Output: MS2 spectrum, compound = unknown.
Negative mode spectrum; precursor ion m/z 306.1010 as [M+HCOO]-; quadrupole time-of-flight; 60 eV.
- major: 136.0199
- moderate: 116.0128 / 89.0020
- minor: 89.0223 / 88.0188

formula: C12H12FN5O
smiles: CCCn1nnnc1COc1ccc(C#N)c(F)c1
